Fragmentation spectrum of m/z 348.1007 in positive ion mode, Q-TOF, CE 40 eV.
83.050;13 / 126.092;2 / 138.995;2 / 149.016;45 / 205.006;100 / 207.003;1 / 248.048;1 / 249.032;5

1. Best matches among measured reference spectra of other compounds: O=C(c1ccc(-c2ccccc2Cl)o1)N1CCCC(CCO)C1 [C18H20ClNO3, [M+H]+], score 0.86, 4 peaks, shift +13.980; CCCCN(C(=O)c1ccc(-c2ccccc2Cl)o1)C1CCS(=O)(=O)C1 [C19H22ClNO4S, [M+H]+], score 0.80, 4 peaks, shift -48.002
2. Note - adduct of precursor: [M+H]+
3. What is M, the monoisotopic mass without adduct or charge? 347.0924
4. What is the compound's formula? C18H18ClNO4
5. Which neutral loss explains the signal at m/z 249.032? C5H9NO
6. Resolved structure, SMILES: O=C(c1ccc(-c2ccccc2Cl)o1)N1CCOC2(CCOC2)C1
